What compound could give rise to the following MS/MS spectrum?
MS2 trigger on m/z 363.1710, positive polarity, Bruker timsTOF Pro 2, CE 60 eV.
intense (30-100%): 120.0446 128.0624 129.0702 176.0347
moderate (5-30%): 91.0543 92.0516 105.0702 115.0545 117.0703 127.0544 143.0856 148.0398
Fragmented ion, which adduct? [M+H]+. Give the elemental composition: C22H22N2O3. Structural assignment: Cn1c(=O)oc2c(C(=O)NC3C4CCC3Cc3ccccc3C4)cccc21.
